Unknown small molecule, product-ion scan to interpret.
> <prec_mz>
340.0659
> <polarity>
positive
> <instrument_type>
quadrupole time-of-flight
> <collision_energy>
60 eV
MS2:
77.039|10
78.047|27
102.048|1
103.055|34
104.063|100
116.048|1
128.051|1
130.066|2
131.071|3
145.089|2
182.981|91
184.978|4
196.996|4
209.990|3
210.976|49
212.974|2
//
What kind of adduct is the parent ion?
[M+H]+
Elemental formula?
C14H18BrN3O2
What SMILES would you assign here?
Cc1cc(C)c(Br)c(C(=O)NC2CCN(C(N)=O)C2)c1
Which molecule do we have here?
3-(2-bromo-3,5-dimethylbenzamido)pyrrolidine-1-carboxamide
